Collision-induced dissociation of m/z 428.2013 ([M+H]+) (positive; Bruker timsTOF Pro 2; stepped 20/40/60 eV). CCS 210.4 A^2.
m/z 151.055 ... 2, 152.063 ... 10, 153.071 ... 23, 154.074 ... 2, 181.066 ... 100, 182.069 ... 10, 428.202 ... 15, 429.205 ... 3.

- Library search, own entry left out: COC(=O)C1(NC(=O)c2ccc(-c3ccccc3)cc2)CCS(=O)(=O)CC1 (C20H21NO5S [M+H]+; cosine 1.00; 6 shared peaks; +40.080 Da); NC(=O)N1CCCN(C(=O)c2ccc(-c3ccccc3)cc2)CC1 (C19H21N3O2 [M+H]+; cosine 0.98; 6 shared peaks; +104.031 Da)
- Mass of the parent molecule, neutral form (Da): 427.1930
- Formulas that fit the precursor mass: C23H29N3O3S (+2.5 ppm), C23H29F4NS (-3.9 ppm), C28H29NOS (-6.9 ppm); 120 CHNOPSFCl formulas within 10 ppm
- Best-fit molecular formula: C23H29N3O3S
- Key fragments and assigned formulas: 181.066 C13H9O+, 153.071 C12H9+, 152.063 C12H8+
- What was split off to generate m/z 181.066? C10H21N3O2S
- Any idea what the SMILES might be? O=C(c1ccc(-c2ccccc2)cc1)N1CCN(S(=O)(=O)N2CCCCCC2)CC1
- Known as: 1-[(4-{[1,1'-biphenyl]-4-carbonyl}piperazin-1-yl)sulfonyl]azepane
